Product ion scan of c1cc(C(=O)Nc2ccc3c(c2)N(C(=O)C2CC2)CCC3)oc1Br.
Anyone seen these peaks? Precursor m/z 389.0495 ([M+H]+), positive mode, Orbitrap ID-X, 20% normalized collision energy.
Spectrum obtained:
69.0333:31 215.1179:50 241.0971:86 243.1127:301 309.1233:66 321.0231:149 389.0493:999
